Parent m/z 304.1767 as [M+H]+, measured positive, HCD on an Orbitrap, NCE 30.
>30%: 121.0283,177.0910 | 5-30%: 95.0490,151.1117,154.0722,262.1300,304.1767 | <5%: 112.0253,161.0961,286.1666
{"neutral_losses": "C3H6 (propene) to 262.1300", "formula": "C15H21N5O2", "smiles": "CCCCOc1ccc(C(=O)Nc2nnn(CCC)n2)cc1"}
